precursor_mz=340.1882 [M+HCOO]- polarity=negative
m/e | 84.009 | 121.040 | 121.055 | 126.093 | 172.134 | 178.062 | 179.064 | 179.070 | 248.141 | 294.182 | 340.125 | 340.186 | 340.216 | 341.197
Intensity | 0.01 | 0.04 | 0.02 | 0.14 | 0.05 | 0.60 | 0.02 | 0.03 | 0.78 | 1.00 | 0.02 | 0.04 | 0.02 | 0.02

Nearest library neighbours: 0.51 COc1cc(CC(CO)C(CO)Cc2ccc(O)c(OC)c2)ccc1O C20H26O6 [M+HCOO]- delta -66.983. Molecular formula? C15H25N3O3. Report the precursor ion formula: C16H26N3O5-. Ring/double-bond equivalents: 5. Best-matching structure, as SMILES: CCOC1CC(O)(CNC(=O)Cc2cnn(C)c2)C1(C)C. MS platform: Bruker timsTOF Pro 2. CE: stepped 20/40/60 eV. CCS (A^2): 183.8.
